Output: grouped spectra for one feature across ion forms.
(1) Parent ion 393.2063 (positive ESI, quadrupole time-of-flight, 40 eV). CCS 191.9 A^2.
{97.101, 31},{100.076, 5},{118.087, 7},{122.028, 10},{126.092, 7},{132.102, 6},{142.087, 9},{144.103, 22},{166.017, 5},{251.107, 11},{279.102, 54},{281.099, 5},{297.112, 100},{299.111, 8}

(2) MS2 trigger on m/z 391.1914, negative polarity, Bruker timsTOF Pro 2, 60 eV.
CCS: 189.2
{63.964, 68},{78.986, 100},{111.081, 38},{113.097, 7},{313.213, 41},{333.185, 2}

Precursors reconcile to 392.1990 from 393.2063 as [M+H]+, 392.1987 from 391.1914 as [M-H]-.
{"formula": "C17H32N2O6S", "fragments": "from the [M-H]- precursor, 313.213 C16H29N2O4-; 113.097 C7H13O-; 111.081 C7H11O-; 78.986 CH3O2S-; 63.964 O2S-", "smiles": "CC1CCCCC1OCCN1CCOC(CN(CC(=O)O)S(C)(=O)=O)C1"}
